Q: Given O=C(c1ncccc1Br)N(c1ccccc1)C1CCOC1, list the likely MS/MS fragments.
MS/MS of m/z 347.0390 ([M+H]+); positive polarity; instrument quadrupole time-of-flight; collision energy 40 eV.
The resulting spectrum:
155.945 100 "C5H3BrN+"
183.940 24 "C6H3BrNO+"
173.956 8
258.988 3 "C12H8BrN2+"
146.098 3 "C10H12N+"
Ion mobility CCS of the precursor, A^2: 161.4
